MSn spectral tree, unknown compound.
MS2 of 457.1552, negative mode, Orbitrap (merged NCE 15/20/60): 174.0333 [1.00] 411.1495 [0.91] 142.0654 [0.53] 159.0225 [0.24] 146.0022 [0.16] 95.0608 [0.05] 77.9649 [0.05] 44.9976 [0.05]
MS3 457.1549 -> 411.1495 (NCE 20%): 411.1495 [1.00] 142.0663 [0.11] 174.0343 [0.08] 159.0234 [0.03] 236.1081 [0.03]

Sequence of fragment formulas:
C22H25N4O5S- -(CH2O2)-> C21H23N4O3S-
Adduct:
[M+HCOO]-
Which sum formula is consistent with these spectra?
C21H24N4O3S
What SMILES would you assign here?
CCn1cnc(S(=O)(=O)N2CCC(C(=O)Nc3cccc4ccccc34)CC2)c1
Identified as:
1-[(1-ETHYL-1H-IMIDAZOL-4-YL)SULFONYL]-N-(NAPHTHALEN-1-YL)PIPERIDINE-4-CARBOXAMIDE
